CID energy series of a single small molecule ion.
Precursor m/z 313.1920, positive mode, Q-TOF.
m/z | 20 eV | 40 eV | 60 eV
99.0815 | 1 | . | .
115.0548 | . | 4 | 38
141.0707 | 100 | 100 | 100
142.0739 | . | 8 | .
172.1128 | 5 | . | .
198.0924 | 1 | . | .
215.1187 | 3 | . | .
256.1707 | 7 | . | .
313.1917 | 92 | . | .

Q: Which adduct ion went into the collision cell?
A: [M+H]+
Q: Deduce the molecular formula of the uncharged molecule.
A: C19H24N2O2
Q: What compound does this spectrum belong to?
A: 1-methyl-1-[(naphthalen-2-yl)methyl]-3-[1-(oxolan-2-yl)ethyl]urea
Q: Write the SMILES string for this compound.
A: CC(NC(=O)N(C)Cc1ccc2ccccc2c1)C1CCCO1
